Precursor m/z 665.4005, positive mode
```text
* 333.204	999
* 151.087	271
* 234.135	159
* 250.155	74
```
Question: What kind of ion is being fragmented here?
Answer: [2M+H]+
Question: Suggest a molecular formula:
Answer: C16H24N6O2
Question: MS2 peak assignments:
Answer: 333.204 C16H25N6O2+, 250.155 C13H20N3O2+, 151.087 C8H11N2O+
Question: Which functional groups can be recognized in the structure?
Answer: amide; methoxy; pyrrolidine; pyrazole
Question: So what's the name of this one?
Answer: 3-[(2S,4R)-4-methoxy-1-[1-(2-methylpropyl)-1H-pyrazole-4-carbonyl]pyrrolidin-2-yl]-4-methyl-4H-1,2,4-triazole
Question: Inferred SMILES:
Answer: COC1CC(c2nncn2C)N(C(=O)c2cnn(CC(C)C)c2)C1
Question: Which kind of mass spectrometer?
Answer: Bruker timsTOF Pro 2
Question: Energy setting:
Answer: 40 eV
Question: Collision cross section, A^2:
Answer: 253.8
